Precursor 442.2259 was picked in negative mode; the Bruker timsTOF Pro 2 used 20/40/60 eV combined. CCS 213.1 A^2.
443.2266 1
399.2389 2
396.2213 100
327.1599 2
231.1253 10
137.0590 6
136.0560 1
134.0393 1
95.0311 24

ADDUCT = [M+HCOO]-
CANDIDATE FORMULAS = C22H28FN5O (-0.2 ppm), C21H32FNO5 (+3.1 ppm), C20H33FN3O2P (-4.4 ppm), C16H33ClFN5O3 (+5.3 ppm), C25H32FNS (+9.4 ppm); 48 CHNOPSFCl formulas within 10 ppm
FORMULA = C22H28FN5O
NEUTRAL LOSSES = CH2O2 (formic acid from the adduct) to 396.2213
SMILES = Cc1cc(N2CCC(NC(=O)N3CCCC3c3cccc(F)c3)CC2)nc(C)n1
